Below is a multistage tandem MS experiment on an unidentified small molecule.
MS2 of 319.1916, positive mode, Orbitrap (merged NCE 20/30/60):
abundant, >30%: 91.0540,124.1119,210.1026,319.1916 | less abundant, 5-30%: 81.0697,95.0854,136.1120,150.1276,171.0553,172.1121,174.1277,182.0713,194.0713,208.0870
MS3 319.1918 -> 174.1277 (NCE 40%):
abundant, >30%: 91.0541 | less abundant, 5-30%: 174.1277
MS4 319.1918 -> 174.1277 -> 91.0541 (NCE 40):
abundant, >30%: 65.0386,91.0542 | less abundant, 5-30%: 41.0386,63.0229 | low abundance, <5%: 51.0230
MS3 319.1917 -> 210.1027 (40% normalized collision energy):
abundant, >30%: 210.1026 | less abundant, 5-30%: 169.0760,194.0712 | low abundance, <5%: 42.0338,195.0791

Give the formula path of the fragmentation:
C20H23N4+ -(C7H11N)-> C13H12N3+
1. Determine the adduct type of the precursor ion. [M+H]+
2. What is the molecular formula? C20H22N4
3. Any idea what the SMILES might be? N#Cc1cc(N2CC(N3CC4CCCC4C3)C2)nc2ccccc12
4. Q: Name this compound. 2-(3-{octahydrocyclopenta[c]pyrrol-2-yl}azetidin-1-yl)quinoline-4-carbonitrile
